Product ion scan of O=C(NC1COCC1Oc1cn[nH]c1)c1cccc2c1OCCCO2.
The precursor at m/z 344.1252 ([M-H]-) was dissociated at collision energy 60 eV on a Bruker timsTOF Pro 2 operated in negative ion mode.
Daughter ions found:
82.0172 100 C3H2N2O-
91.0191 4 C6H3O-
92.0258 2
108.0212 14
109.0292 3 C6H5O2-
118.0288 2 C7H4NO-
134.0245 6 C7H4NO2-
136.0161 4
148.0403 7 C8H6NO2-
149.0600 3 C9H9O2-
174.0562 3 C10H8NO2-
